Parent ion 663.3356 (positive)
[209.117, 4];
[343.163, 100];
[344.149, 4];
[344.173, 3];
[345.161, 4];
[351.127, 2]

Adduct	[2M+Na]+
Formula	C17H24N2O4
Fragments	343.163 C17H24N2NaO4+
Rdbe	7
Smiles	Cc1cc(C(=O)NC2CC(N(CC(=O)O)CC3CC3)C2)c(C)o1
Instrument	Bruker timsTOF Pro 2
Collision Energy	20 eV
Ccs	264.1
